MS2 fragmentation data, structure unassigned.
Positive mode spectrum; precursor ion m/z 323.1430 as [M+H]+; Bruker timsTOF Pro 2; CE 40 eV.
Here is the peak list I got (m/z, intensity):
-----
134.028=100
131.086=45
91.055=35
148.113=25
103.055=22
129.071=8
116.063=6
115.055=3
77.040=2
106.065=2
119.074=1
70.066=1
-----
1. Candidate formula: C16H22N2O3S
2. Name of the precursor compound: 3-(1,1-dioxo-1lambda6,2-thiazolidin-2-yl)-N-[(1-phenylcyclopropyl)methyl]propanamide
3. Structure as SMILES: O=C(CCN1CCCS1(=O)=O)NCC1(c2ccccc2)CC1
